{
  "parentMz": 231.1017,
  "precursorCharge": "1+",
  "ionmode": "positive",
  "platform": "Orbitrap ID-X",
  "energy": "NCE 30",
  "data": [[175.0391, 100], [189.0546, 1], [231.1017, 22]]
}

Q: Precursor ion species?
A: [M+H]+
Q: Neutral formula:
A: C14H14O3
Q: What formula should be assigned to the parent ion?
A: C14H15O3+
Q: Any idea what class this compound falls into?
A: Coumarins and derivatives
Q: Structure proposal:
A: CC1(C)CCc2c(ccc3ccc(=O)oc23)O1
Q: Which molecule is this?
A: Dihydroseselin
